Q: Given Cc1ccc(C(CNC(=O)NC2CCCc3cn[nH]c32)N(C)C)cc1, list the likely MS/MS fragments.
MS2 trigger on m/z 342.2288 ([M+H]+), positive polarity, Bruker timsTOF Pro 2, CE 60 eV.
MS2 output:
m/z (Th),Abundance [%]
142.065,5
134.097,19
121.077,100
119.074,13
117.070,16
115.055,9
106.053,3
105.070,6
104.050,5
94.066,27
91.054,7
81.058,5
81.045,5
80.049,5
77.038,7
CCS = 188.2
